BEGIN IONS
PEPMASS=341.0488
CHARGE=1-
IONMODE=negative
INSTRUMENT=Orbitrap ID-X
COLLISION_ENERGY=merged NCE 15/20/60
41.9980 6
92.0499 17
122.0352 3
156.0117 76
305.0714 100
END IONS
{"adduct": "[M+Cl]-", "formula": "C13H14N4O3S", "fragments": "305.0714 C13H13N4O3S-; 41.9980 CNO-", "diagnostic_ions": "41.9980 = cyanate", "smiles": "C(=O)(NCCNS(=O)(=O)c1ccccc1)c1cnccn1"}
